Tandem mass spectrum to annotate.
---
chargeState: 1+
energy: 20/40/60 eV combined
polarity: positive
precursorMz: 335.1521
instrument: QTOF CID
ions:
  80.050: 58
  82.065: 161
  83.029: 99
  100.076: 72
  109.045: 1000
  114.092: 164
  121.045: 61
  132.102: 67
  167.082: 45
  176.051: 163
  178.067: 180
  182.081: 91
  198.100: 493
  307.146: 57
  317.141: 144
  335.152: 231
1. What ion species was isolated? [M+H]+
2. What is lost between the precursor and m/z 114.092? C10H8FN3O2
3. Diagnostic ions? 109.045 = fluorobenzyl
4. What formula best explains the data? C16H19FN4O3
5. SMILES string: COC1CC(CO)N(C(=O)c2cn(Cc3cccc(F)c3)nn2)C1
6. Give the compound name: [(2S,4S)-1-{1-[(3-fluorophenyl)methyl]-1H-1,2,3-triazole-4-carbonyl}-4-methoxypyrrolidin-2-yl]methanol
